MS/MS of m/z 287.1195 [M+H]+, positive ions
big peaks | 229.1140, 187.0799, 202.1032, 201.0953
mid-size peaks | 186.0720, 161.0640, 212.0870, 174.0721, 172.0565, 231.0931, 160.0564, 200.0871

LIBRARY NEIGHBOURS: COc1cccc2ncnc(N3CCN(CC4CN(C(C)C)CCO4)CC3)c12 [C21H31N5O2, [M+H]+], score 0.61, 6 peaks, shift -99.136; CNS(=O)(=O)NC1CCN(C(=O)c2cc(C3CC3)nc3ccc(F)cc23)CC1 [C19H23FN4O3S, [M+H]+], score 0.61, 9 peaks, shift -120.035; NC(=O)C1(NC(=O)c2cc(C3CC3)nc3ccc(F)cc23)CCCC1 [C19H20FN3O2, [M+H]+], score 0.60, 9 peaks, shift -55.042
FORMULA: C16H15FN2O2
PRECURSOR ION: C16H16FN2O2+
GROUPS: amide; benzene ring; pyridine; aryl fluoride
SMILES: c12cc(F)ccc1nc(C1CC1)cc2C(=O)NC1COC1
INSTRUMENT: Bruker timsTOF Pro 2
COLLISION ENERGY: 40 eV
CCS: 171.0
